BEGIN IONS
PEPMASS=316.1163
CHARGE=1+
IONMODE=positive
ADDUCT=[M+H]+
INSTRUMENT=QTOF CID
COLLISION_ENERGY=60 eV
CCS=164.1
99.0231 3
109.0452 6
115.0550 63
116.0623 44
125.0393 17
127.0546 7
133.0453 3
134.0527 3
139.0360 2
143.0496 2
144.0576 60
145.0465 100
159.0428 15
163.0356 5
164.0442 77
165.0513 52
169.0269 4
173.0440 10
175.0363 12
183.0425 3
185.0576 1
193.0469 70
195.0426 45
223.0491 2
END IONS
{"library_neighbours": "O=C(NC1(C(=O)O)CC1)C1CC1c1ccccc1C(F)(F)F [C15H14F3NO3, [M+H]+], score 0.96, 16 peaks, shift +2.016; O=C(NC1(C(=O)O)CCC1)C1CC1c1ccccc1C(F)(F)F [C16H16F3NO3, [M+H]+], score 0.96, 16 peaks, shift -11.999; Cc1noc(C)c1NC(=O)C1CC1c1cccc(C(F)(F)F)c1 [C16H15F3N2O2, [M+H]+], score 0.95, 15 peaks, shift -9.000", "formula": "C15H16F3NO3", "precursor_ion": "C15H17F3NO3+", "fragments": "195.0426 C11H6F3+; 165.0513 C10H7F2+; 116.0623 C9H8+", "smiles": "CC(C(=O)O)N(C)C(=O)C1CC1c1ccccc1C(F)(F)F"}
